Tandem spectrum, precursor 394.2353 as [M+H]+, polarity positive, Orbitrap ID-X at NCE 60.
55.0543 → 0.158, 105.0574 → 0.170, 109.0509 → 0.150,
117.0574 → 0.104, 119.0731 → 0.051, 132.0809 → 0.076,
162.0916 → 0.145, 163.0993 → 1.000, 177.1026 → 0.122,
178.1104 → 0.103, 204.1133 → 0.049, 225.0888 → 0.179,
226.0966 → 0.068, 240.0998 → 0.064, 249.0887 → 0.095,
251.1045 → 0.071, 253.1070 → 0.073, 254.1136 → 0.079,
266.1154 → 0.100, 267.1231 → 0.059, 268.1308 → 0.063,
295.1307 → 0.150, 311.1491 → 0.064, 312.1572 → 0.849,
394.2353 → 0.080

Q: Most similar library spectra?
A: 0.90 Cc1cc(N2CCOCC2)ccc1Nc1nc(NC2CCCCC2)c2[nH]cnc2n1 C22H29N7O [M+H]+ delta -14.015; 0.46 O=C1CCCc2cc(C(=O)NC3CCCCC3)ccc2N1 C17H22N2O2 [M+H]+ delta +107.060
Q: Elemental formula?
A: C21H27N7O
Q: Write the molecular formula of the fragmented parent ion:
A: C21H28N7O+
Q: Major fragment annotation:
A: 312.1572 C15H18N7O+; 225.0888 C11H9N6+; 163.0993 C10H13NO+
Q: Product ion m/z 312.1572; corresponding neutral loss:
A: C6H10
Q: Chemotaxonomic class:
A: Organoheterocyclic compounds > Oxazinanes > Morpholines
Q: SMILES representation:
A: c1nc2nc(Nc3ccc(N4CCOCC4)cc3)nc(NC3CCCCC3)c2[nH]1
Q: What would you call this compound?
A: Reversine
